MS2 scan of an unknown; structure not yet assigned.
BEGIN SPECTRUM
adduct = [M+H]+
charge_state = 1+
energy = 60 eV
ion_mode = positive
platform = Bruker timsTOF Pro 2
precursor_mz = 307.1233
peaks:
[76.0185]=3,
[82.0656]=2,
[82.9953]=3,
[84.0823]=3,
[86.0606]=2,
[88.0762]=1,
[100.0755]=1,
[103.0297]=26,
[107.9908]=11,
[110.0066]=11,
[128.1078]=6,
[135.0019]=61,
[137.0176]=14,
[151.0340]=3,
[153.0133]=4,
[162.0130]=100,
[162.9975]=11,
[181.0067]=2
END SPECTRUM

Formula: C14H18N4O2S
Smiles: CC(CN1CCOCC1)NC(=O)c1nc2cccnc2s1
Name: N-[1-(morpholin-4-yl)propan-2-yl]-[1,3]thiazolo[5,4-b]pyridine-2-carboxamide
